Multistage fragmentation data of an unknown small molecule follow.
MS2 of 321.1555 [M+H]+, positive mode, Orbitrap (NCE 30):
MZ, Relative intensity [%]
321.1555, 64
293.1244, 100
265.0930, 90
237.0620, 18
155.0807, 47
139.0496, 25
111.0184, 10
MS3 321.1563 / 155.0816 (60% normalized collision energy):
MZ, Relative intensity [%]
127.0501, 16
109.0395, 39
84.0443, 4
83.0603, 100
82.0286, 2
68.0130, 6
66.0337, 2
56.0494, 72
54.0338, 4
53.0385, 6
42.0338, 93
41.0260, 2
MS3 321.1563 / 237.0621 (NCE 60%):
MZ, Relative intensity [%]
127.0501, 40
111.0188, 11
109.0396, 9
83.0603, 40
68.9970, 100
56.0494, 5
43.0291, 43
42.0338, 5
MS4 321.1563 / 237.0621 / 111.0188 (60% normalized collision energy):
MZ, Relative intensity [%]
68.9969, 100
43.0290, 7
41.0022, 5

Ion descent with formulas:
C15H21N4O4+, minus C8H10N2O2 gives C7H11N2O2+
What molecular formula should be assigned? C15H20N4O4. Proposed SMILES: CCOC(=O)c1cnn(-c2nc(OCC)cc(OCC)n2)c1C. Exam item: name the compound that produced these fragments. ethyl 1-(4,6-diethoxy-2-pyrimidinyl)-5-methyl-1H-pyrazole-4-carboxylate.
